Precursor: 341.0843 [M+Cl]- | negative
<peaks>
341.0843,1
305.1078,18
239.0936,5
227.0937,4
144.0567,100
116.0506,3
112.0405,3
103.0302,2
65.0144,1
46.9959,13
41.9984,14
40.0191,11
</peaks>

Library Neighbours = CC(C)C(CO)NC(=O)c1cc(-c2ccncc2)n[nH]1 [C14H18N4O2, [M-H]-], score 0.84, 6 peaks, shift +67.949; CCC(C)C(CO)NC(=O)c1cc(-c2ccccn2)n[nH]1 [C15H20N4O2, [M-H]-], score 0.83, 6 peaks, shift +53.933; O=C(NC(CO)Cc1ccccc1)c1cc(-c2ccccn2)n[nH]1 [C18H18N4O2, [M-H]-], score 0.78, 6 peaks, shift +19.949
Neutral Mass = 306.1150
Formula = C14H18N4O2S
Fragments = 305.1078 C14H17N4O2S-, 144.0567 C8H6N3-, 46.9959 CH3S-, 41.9984 CNO-, 40.0191 C2H2N-
Neutral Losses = ClH (hydrogen chloride) to 305.1078
Groups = amide; alcohol; thioether; pyridine; pyrazole
Smiles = CSCCC(CO)NC(=O)c1cc(-c2ccccn2)n[nH]1
Instrument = Orbitrap ID-X, MSn scans merged into one pseudo-MS2
Collision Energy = stepped or merged NCE 15/20/40/60
